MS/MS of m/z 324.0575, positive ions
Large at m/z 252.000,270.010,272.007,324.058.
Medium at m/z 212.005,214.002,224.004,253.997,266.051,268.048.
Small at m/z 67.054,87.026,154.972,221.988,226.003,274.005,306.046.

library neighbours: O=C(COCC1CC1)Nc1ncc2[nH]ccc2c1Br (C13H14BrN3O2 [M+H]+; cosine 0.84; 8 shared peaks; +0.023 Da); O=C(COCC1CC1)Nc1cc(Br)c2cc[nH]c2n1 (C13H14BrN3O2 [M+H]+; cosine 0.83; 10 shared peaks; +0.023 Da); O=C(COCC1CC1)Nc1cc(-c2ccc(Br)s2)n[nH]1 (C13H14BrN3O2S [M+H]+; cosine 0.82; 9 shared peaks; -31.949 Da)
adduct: [M+H]+
candidate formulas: C14H14ClN3O2S (+2.2 ppm), C10H4F3N9O (+3.5 ppm), C7H17Cl2FN5O2P (+6.6 ppm), C7H14ClF3N5O2P (-7.3 ppm), C10H18N3O3PS2 (-7.7 ppm); 87 CHNOPSFCl formulas within 10 ppm
formula: C14H14ClN3O2S
precursor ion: C14H15ClN3O2S+
smiles: O=C(COCC1CC1)Nc1nsc(-c2ccccc2Cl)n1
instrument: Bruker timsTOF Pro 2
collision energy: 20 eV
ccs: 172.5
